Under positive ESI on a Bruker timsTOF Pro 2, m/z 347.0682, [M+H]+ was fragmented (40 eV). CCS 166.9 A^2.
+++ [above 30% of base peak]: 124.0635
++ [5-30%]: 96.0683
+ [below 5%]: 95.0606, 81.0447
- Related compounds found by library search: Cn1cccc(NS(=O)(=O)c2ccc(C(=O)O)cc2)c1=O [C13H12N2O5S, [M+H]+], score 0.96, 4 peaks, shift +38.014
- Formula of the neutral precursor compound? C14H13F3N2O3S
- Report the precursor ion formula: C14H14F3N2O3S+
- Top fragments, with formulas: 124.0635 C6H8N2O+, 96.0683 C5H8N2+, 95.0606 C5H7N2+
- Proposed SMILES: Cc1ccc(C(F)(F)F)cc1S(=O)(=O)Nc1cccn(C)c1=O
